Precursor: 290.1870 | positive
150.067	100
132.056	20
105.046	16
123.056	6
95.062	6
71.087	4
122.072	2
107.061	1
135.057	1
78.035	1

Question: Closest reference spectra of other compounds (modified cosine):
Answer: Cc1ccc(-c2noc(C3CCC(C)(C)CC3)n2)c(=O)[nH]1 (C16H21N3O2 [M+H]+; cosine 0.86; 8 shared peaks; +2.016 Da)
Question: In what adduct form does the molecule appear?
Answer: [M+H]+
Question: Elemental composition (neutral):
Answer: C16H23N3O2
Question: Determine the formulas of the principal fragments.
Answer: 150.067 C7H8N3O+; 132.056 C7H6N3+; 105.046 C6H5N2+
Question: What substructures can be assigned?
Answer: pyridine
Question: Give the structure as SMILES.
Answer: CCCC(CC(C)C)c1nc(-c2ccc(C)[nH]c2=O)no1
Question: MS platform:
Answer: Bruker timsTOF Pro 2
Question: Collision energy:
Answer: 40 eV
Question: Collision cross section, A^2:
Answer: 174.5
